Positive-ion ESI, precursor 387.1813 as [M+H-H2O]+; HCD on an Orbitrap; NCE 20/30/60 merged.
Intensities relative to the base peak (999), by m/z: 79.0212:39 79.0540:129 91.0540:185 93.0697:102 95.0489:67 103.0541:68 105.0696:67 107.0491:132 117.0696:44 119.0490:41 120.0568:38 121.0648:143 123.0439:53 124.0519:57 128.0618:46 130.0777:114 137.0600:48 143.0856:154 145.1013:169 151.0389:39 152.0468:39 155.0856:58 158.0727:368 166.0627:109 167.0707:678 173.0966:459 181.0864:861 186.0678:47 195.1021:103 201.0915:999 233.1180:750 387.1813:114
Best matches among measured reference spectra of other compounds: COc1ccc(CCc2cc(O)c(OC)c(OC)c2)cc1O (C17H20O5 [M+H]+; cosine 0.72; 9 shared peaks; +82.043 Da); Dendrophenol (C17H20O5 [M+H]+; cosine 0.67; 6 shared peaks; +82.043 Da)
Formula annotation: C22H28O7
Top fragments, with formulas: 233.1180 C14H17O3+; 201.0915 C13H13O2+; 181.0864 C10H13O3+
Which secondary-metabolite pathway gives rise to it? Shikimates and Phenylpropanoids > Lignans
Predicted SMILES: COc1cc(C2OC(c3cc(OC)c(O)c(OC)c3)C(C)C2C)cc(OC)c1O
What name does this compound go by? Fragransin B2
